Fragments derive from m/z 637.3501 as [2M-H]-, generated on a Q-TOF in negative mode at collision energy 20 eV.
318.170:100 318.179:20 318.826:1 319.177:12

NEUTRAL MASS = 319.1784
FORMULA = C18H25NO4
FRAGMENTS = 318.170 C18H24NO4-
